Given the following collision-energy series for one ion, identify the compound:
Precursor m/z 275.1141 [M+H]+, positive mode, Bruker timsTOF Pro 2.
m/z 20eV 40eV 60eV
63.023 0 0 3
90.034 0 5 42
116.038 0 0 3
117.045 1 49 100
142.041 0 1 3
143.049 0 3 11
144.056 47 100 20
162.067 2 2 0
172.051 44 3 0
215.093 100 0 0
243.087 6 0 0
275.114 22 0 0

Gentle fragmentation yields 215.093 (C11H11N4O+) as the main ion, while stronger fragmentation makes 117.045 (C7H5N2+) the main ion.
fragments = 215.093 C11H11N4O+; 172.051 C9H6N3O+; 144.056 C8H6N3+; 117.045 C7H5N2+; 90.034 C6H4N+
formula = C13H14N4O3
smiles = COC(=O)CN(C)C(=O)c1cccc(-n2cccn2)n1
